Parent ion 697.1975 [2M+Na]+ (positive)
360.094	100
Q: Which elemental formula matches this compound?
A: C16H14F3N3O2
Q: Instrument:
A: Bruker timsTOF Pro 2
Q: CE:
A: stepped 20/40/60 eV
Q: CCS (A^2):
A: 234.0
